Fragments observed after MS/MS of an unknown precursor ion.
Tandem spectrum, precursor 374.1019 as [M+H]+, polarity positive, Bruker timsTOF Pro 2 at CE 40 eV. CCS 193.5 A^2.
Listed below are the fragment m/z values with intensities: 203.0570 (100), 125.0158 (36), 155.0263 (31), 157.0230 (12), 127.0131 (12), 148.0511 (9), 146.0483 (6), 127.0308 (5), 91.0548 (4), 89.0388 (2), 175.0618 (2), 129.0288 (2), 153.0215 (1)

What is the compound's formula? C17H16ClN5O3. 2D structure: COc1ccc(Cl)cc1CNC(=O)c1cnn(-c2ccc(=O)[nH]n2)c1C.
